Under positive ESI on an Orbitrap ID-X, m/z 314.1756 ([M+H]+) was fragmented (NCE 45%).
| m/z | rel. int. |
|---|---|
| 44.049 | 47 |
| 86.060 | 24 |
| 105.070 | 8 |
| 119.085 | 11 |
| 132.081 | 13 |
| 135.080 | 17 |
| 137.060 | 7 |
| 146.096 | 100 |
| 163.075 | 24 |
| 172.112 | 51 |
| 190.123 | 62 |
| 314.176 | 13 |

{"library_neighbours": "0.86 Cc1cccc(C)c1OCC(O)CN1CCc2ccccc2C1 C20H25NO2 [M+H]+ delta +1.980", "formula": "C19H23NO3", "smiles": "COc1cccc(OCC(O)CN2CCc3ccccc3C2)c1"}
